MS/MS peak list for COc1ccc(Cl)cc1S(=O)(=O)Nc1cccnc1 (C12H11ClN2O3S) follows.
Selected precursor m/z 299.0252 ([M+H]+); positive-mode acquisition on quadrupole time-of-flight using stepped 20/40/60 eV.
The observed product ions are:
mz[67.042] = 30
mz[93.045] = 10
mz[94.053] = 100
mz[204.972] = 4
mz[219.032] = 3
mz[299.026] = 91
